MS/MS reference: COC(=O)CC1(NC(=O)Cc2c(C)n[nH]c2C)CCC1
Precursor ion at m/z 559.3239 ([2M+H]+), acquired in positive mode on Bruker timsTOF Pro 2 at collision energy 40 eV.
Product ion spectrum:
[280.166, 100] C14H22N3O3+
[248.140, 62] C13H18N3O2+
[206.128, 10] C11H16N3O+
[154.096, 13] C7H12N3O+
[144.102, 21] C7H14NO2+
[137.071, 13] C7H9N2O+
[127.078, 6]
[95.050, 5] C6H7O+
[85.062, 3]
[70.065, 4] C4H8N+
CCS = 231.9
